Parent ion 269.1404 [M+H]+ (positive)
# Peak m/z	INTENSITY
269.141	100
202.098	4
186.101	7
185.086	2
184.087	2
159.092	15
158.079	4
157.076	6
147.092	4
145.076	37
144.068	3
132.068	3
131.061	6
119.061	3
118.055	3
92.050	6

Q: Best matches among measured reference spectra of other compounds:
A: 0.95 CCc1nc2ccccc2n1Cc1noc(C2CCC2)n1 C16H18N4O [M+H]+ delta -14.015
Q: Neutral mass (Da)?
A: 268.1324
Q: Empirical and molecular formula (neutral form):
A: C15H16N4O
Q: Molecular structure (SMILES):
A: c1ccc2nc(CC)n(Cc3noc(C4CC4)n3)c2c1
Q: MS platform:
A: Bruker timsTOF Pro 2
Q: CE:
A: 20/40/60 eV combined
Q: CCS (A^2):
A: 163.7
